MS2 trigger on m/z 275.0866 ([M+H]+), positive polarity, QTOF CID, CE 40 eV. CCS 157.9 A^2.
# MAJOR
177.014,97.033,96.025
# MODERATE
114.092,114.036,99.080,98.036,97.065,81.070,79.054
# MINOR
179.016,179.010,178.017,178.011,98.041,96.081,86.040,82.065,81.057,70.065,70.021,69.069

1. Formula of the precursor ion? C11H16FN2O3S+
2. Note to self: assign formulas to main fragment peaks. 177.014 C5H6FN2O2S+, 114.092 C6H12NO+, 99.080 C6H11O+, 98.041 C5H5FN+, 97.065 C6H9O+, 96.025 C5H3FN+, 81.070 C6H9+, 79.054 C6H7+
3. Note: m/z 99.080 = C6H11O+
4. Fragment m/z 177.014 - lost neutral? C6H10O
5. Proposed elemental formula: C11H15FN2O3S
6. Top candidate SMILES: CC(NS(=O)(=O)c1cncc(F)c1)C1CCCO1
